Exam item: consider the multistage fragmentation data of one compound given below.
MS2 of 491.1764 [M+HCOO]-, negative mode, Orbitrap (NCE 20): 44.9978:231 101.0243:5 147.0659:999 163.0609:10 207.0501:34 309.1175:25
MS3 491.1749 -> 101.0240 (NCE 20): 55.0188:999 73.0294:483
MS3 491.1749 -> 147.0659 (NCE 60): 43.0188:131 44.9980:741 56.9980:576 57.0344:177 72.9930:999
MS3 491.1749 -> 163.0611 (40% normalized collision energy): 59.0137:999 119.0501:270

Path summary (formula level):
C21H31O13- -(C17H26O10)-> C4H5O3-
C21H31O13- -(C15H20O9)-> C6H11O4-
C21H31O13- -(C15H20O8)-> C6H11O5-
Based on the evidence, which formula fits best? C20H30O11
Molecule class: Benzenoids > Benzene and substituted derivatives
Structure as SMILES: CCC(C)(O)C(O)C(=O)OCc1ccc(OC2OC(CO)C(O)C(O)C2O)c(OC)c1
